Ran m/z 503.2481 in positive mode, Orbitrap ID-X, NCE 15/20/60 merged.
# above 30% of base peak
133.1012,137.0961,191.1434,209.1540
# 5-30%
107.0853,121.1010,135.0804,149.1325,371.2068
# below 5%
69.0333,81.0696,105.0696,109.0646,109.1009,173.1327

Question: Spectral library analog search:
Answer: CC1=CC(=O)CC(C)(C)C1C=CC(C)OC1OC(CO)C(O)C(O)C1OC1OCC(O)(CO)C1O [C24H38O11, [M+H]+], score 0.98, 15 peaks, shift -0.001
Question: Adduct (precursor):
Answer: [M+H]+
Question: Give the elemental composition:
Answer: C24H38O11
Question: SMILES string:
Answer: CC1=CC(=O)CC(C)(C)C1C=CC(C)OC1OC(COC2OCC(O)C(O)C2O)C(O)C(O)C1O
Question: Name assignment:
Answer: Eriojaposide A
Question: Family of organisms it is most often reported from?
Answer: Rosaceae
